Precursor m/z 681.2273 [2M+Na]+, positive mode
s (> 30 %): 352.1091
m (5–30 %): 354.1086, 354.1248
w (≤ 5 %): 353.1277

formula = C17H19N3O2S
smiles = Cc1nc(-c2ccsc2)ccc1C(=O)N1CCC(C(N)=O)CC1
instrument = Bruker timsTOF Pro 2
collision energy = 40 eV
ccs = 257.5
